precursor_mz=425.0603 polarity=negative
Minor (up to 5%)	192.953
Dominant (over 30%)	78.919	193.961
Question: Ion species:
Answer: [M-H]-
Question: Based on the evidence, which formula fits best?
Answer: C20H19BrN4O2
Question: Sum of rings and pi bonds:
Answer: 13
Question: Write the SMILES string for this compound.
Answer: CC(NC(=O)c1cc2cc(Br)ccc2[nH]1)c1cccc(N2CCNC2=O)c1
Question: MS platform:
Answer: Bruker timsTOF Pro 2
Question: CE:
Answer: 60 eV
Question: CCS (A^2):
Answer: 191.1
